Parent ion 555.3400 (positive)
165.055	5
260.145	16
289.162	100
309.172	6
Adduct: [2M+Na]+
Neutral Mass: 266.1743
Formula: C13H22N4O2
Instrument: Bruker timsTOF Pro 2
Collision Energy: 60 eV
Ccs: 236.0
